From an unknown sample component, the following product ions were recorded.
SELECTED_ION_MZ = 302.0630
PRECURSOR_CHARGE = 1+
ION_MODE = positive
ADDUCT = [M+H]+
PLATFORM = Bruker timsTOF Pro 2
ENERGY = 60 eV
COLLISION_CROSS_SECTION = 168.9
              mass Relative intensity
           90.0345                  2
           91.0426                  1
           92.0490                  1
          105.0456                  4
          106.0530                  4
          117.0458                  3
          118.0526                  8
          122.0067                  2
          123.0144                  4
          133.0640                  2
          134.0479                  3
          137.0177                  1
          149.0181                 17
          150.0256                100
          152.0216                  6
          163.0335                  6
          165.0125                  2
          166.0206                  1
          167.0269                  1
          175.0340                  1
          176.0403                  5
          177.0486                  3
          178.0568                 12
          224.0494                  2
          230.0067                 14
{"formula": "C11H15N3O3S2", "groups": "alcohol, sulfonamide, thioether, benzene ring, imidazole", "smiles": "O=S(N)(=O)c1ccc2c(c1)nc(SCCO)n2CC"}
